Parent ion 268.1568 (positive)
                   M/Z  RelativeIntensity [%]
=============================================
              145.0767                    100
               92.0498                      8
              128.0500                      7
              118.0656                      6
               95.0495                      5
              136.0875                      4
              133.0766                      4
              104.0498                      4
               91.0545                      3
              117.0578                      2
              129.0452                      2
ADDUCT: [M+H]+
CANDIDATE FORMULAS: C12H18FN5O (-0.1 ppm), C12H26FNS2 (+1.7 ppm), C15H17N5 (+4.2 ppm); 7 CHNOPSFCl formulas within 5 ppm
FORMULA: C15H17N5
FRAGMENTS: 145.0767 C9H9N2+, 136.0875 C7H10N3+, 133.0766 C8H9N2+, 128.0500 C9H6N+, 92.0498 C6H6N+
GROUPS: benzene ring; imidazole; pyrimidine
SMILES: Cc1cc(C)nc(NCc2nc3ccccc3n2C)n1
INSTRUMENT: Orbitrap ID-X
COLLISION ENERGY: NCE 60%
